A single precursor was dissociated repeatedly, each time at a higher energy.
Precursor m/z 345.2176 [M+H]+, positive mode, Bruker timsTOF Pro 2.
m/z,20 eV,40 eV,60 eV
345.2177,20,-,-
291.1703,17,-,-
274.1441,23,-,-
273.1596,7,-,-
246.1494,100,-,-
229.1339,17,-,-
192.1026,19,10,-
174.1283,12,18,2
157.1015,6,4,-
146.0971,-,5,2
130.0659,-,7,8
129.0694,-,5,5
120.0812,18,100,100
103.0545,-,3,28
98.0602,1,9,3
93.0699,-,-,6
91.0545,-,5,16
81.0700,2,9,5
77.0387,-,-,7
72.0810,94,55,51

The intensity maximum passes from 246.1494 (C15H20NO2+) at low energy to 120.0812 (C8H10N+) at high energy.
1. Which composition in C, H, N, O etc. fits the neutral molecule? C20H28N2O3
2. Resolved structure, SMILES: CC(OCC1CC1)C(=O)NC(Cc1ccccc1)C(=O)N1CCCC1
